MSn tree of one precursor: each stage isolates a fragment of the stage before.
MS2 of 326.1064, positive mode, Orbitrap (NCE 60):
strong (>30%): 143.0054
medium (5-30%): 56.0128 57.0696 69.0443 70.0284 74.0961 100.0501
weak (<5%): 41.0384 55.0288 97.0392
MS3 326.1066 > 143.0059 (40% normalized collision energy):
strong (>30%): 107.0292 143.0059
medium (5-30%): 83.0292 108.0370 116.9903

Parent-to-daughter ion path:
C15H18ClFN3O2+ -(C8H13N3O2)-> C7H5ClF+
{"adduct": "[M+H]+", "formula": "C15H17ClFN3O2", "smiles": "CCCCNC(=O)Cc1noc(Cc2ccc(F)cc2Cl)n1"}
